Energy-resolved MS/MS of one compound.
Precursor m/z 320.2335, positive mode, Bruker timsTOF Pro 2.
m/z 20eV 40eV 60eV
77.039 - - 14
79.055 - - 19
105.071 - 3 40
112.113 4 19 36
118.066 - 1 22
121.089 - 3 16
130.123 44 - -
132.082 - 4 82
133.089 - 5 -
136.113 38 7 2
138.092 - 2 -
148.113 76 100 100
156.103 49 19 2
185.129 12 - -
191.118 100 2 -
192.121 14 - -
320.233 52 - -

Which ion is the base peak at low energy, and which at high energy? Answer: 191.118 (C11H15N2O+) and 148.113 (C10H14N+), respectively.
1. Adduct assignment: [M+H]+
2. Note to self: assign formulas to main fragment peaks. 191.118 C11H15N2O+, 185.129 C9H17N2O2+, 156.103 C8H14NO2+, 148.113 C10H14N+, 136.113 C9H14N+, 132.082 C9H10N+, 130.123 C7H16NO+, 121.089 C8H11N+
3. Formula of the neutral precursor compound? C18H29N3O2
4. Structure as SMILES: CC(C)(O)C1CCCN1C(=O)NCc1ccc(C)cc1N(C)C
